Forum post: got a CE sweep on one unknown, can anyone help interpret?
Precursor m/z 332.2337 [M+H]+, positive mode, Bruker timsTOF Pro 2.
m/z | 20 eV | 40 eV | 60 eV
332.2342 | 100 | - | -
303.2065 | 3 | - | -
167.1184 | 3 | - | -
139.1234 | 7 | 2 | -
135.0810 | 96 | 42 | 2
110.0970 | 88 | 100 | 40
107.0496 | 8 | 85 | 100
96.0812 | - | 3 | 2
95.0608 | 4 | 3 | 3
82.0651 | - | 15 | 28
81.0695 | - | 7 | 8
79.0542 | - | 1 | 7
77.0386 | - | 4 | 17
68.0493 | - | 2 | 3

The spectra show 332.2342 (C19H30N3O2+) as the strongest signal at low energy, with 107.0496 (C7H7O+) taking its place at high energy.
{"fragments": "135.0810 C9H11O+; 110.0970 C7H12N+; 107.0496 C7H7O+; 82.0651 C5H8N+; 77.0386 C6H5+", "formula": "C19H29N3O2", "smiles": "CCOc1ccc(CN(C)C(=O)CNC2CCNC23CCC3)cc1"}
